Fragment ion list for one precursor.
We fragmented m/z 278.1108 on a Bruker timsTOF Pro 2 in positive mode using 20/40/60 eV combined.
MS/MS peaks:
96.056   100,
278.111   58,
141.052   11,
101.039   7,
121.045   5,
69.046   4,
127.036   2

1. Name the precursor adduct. [M+H]+
2. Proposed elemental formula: C14H13F2N3O
3. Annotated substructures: amide; benzene ring; aryl fluoride
4. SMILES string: CC(CC(=O)Nc1cnccn1)c1ccc(F)cc1F
